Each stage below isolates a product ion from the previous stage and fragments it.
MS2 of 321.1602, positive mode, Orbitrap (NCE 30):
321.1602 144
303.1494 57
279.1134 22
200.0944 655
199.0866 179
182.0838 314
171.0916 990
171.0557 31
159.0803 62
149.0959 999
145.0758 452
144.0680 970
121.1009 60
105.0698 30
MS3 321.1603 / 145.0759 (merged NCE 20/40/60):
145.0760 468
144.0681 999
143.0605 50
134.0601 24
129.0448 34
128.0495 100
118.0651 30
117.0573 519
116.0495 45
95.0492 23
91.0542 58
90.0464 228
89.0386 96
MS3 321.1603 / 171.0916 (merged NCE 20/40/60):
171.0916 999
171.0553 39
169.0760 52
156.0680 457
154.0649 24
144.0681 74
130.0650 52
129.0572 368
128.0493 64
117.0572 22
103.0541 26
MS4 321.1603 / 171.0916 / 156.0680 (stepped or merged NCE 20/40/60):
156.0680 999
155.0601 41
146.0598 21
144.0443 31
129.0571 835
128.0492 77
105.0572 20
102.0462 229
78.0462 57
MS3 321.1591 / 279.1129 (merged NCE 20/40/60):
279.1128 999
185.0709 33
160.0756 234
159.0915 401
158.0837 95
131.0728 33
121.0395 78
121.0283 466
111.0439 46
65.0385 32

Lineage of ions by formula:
C20H21N2O2+, minus C11H12O2 gives C9H9N2+
C20H21N2O2+, minus C9H10O2 gives C11H11N2+, minus CH3 gives C10H8N2+
C20H21N2O2+, minus C3H6 gives C17H15N2O2+
1. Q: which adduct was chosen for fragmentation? [M+H]+
2. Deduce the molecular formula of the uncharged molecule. C20H20N2O2
3. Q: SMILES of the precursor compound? Cc1ccc(OC(C)C(=O)Nc2cccc3cccnc23)c(C)c1
